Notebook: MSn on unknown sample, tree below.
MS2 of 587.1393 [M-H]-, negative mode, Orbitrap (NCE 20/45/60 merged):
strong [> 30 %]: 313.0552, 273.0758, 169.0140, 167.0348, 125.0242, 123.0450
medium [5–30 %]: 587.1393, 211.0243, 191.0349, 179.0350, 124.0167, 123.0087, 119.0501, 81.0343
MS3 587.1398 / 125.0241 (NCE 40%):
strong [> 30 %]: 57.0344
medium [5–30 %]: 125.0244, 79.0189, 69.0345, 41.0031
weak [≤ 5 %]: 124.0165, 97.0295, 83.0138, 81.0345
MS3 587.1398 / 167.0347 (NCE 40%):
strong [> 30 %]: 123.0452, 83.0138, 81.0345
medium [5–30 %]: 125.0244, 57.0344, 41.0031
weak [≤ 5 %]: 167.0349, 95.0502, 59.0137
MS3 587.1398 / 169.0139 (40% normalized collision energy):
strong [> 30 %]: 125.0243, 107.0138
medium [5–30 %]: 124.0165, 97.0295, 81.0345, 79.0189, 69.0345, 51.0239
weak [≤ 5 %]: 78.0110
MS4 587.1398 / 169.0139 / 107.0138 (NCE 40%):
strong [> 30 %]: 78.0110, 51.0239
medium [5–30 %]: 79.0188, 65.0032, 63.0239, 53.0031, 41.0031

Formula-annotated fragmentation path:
C28H27O14-, minus C22H22O11 gives C6H5O3-
C28H27O14-, minus C20H20O10 gives C8H7O4-
C28H27O14-, minus C21H22O9 gives C7H5O5-, minus CH2O3 gives C6H3O2-
{"formula": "C28H28O14", "smiles": "c1(O)c(O)cc(C(=O)OCC2OC(Oc3cc(O)c(C(=O)CCc4ccc(O)cc4)c(O)c3)C(O)C(O)C2O)cc1O"}
